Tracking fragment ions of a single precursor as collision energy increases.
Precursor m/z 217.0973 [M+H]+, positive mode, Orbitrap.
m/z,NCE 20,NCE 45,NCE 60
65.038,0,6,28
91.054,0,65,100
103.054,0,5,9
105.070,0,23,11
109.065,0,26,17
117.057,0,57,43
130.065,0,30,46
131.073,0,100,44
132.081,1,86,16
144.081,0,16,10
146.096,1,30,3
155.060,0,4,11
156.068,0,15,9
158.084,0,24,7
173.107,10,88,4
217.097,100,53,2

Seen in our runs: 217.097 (C12H13N2O2+) tops the low-energy scan, 91.054 (C7H7+) tops the high-energy scan.
1. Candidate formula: C12H12N2O2
2. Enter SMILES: Cc1cccc(-n2ncc(C(=O)O)c2C)c1
